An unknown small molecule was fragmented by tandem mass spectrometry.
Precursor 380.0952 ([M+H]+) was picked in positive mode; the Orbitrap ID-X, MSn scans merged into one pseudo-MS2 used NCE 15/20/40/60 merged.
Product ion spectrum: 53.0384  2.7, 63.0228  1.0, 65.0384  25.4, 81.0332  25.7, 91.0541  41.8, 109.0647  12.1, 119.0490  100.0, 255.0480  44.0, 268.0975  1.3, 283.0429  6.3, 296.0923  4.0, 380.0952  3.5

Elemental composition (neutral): C21H17NO4S. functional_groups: lactam; ketone; benzene ring; furan; thiophene. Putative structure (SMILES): Cc1ccc(C(O)=C2C(=O)C(=O)N(Cc3ccco3)C2c2cccs2)cc1.
